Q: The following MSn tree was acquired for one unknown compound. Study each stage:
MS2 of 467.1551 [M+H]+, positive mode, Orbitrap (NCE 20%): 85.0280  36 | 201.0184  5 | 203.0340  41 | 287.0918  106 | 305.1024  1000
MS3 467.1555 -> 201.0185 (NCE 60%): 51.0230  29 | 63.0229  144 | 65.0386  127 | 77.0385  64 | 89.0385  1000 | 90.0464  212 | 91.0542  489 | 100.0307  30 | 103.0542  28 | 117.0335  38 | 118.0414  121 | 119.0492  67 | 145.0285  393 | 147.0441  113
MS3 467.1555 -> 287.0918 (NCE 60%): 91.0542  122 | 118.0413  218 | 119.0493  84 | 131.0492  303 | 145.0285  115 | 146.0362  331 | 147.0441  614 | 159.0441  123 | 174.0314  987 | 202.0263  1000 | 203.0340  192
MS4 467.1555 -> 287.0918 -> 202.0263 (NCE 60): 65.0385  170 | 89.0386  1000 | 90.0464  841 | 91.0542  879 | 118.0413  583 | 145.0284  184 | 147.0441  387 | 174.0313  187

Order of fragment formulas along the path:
C22H27O11+ -(C11H22O7)-> C11H5O4+
C22H27O11+ -(C6H12O6)-> C16H15O5+ -(C5H9O)-> C11H6O4+
- What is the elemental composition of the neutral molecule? C22H26O11
- Can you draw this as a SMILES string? CC(C)(OC1OC(CO)C(O)C(O)C1O)C(O)COc1c2ccoc2cc2oc(=O)ccc12
